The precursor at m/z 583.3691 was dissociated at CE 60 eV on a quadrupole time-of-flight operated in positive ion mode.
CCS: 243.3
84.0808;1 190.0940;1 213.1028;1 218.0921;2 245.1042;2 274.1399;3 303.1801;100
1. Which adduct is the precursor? [2M+Na]+
2. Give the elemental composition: C14H24N4O2
3. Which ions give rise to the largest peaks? 303.1801 C14H24N4NaO2+
4. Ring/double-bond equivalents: 5
5. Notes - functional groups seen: amide; tertiary amine; imidazole
6. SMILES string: CCN(CC)CC(=O)NC1CCOC1c1nccn1C
7. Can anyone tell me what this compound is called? 2-(diethylamino)-N-[(2S,3S)-2-(1-methyl-1H-imidazol-2-yl)oxolan-3-yl]acetamide
